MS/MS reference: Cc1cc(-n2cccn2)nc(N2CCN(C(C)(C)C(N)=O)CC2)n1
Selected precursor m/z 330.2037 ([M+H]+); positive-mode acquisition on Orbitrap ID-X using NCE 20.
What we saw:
mz,intensity,formula
202.1088,23,C10H12N5+
228.1247,7,C12H14N5+
245.1511,3,C12H17N6+
259.1667,14,C13H19N6+
285.1826,100,C15H21N6+
330.2038,78,C16H24N7O+
